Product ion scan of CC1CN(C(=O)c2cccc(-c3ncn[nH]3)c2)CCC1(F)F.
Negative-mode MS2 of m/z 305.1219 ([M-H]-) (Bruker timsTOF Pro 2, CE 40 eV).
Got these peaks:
strong (>30%): 305.1211 285.1151 265.1090 143.0490
medium (5-30%): 283.1011 263.0930 199.0629 198.0546 197.0472
weak (<5%): 250.0840 237.1151 172.0513 169.0514 156.0555
Ion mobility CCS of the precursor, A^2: 234.9
